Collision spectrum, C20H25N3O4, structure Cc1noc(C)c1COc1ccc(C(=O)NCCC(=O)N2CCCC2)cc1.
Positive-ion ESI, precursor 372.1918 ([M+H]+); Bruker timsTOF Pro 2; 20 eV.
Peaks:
72.0808	66 <C4H10N+>
110.0604	3 <C6H8NO+>
121.0289	54 <C7H5O2+>
126.0920	37 <C7H12NO+>
192.0663	42 <C10H10NO3+>
230.0816	15 <C13H12NO3+>
263.1397	7 <C14H19N2O3+>
301.1193	98 <C16H17N2O4+>
354.1810	3 <C20H24N3O3+>
372.1932	100 <C20H26N3O4+>
Collision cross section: 203.4
